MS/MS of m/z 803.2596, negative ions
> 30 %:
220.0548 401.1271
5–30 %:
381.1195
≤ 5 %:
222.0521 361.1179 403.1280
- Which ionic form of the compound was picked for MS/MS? [2M-H]-
- Deduce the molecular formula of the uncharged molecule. C17H21F3N4O2S
- Structure, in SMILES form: CC(C)(C)C(NC(=O)Nc1nnc(Cc2cccc(OC)c2)s1)C(F)(F)F
- Which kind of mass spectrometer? Bruker timsTOF Pro 2
- Which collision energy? 40 eV
- Collision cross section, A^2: 283.8
